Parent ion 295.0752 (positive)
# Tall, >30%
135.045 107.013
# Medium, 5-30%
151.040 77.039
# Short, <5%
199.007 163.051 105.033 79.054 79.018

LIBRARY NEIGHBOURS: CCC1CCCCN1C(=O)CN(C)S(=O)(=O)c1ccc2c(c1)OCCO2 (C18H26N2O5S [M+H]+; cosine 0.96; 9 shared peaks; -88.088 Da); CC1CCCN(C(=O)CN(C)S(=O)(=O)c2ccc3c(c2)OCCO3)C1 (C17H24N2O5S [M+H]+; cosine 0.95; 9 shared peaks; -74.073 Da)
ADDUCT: [M+H]+
CANDIDATE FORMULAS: C13H14N2O4S (+1.7 ppm), C11H16F2N2OS2 (+2.4 ppm), C6H14F3N4O4P (-8.7 ppm); 58 CHNOPSFCl formulas within 10 ppm
FORMULA: C13H14N2O4S
FRAGMENTS: 135.045 C8H7O2+; 107.013 C6H3O2+; 77.039 C6H5+
SMILES: O1CCOc2ccc(S(=O)(=O)n3nc(C)cc3C)cc21
INSTRUMENT: Bruker timsTOF Pro 2
COLLISION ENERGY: 40 eV
CCS: 160.8
